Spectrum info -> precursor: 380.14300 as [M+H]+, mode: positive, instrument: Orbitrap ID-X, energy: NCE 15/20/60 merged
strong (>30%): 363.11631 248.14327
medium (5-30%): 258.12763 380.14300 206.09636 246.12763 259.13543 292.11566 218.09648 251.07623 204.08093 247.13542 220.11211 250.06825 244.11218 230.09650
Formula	C21H21N3O2S
Smiles	NC1CCCN(c2c(C=C3SC(=O)NC3=O)cccc2-c2ccccc2)C1
